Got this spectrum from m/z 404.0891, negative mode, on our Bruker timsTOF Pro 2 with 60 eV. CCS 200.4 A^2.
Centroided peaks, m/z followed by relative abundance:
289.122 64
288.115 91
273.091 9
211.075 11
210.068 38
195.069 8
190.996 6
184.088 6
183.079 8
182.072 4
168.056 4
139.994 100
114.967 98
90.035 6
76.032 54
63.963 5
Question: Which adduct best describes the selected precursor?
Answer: [M-H]-
Question: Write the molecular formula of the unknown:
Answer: C19H17F2N3O3S
Question: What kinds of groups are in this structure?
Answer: amide; benzene ring; pyrazole
Question: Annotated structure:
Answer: Cc1cc(C)n(-c2cccc(NC(=O)c3ccc(S(=O)(=O)C(F)F)cc3)c2)n1
